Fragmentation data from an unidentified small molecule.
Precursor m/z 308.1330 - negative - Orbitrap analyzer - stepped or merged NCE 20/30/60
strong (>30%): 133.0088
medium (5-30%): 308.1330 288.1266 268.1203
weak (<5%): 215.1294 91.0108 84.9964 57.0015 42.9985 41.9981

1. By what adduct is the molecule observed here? [M-H]-
2. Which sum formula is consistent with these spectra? C14H17F2N5O
3. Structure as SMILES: Cc1cc(CNc2nnc(C(F)F)o2)cc(N2CCCC2)n1
